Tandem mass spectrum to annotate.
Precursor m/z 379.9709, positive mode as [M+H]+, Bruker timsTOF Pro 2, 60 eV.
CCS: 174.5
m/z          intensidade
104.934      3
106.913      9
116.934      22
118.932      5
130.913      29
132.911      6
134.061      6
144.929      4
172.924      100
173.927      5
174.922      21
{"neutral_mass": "378.9626", "formula": "C14H10BrN3O3S", "smiles": "COc1ccc(-c2nsc(NC(=O)c3ccoc3Br)n2)cc1"}
